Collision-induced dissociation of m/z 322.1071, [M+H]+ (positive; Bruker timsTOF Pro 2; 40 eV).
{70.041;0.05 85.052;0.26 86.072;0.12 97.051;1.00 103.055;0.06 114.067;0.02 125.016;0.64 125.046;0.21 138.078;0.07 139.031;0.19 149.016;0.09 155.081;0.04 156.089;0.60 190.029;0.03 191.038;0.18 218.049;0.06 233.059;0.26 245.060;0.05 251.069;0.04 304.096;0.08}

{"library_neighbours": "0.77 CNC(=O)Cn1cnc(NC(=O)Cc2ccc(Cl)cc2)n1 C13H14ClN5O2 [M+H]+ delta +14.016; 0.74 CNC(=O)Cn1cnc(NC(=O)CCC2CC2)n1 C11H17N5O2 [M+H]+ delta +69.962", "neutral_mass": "321.0993", "candidate_formulas": "C11H19N3O6S (+1.1 ppm), C14H16ClN5O2 (+1.8 ppm), C10H22Cl2FN3O3 (-7.5 ppm); 61 CHNOPSFCl formulas within 10 ppm", "formula": "C14H16ClN5O2", "groups": "amide, benzene ring, aryl chloride", "smiles": "CNC(=O)Cn1cnc(NC(=O)CCc2ccc(Cl)cc2)n1"}
